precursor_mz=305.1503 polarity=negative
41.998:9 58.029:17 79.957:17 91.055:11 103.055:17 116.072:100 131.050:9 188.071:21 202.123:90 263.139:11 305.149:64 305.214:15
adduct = [M-H]-
neutral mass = 306.1580
formula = C16H22N2O4
diagnostic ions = 41.998 = cyanate
name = acetyl-phenylalanylvaline
smiles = OC(=O)C(NC(=O)C(Cc1ccccc1)NC(C)=O)C(C)C
instrument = Orbitrap ID-X, MSn scans merged into one pseudo-MS2
collision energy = NCE 20/30/40/60 merged
